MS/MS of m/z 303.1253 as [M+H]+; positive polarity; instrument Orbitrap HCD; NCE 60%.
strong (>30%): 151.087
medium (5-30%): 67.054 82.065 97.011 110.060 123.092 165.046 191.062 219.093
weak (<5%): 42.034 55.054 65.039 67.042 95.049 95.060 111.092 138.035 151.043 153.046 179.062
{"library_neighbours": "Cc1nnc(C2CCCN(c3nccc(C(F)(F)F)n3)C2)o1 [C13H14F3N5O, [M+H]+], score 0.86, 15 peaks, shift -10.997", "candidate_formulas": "C15H15FN4O2 (+0.4 ppm), C15H23FOS2 (+1.9 ppm), C12H19ClF4N2 (+2.4 ppm); 19 CHNOPSFCl formulas within 5 ppm", "formula": "C15H15FN4O2", "smiles": "Cc1nnc(C2CCCN(c3nc4ccc(F)cc4o3)C2)o1"}
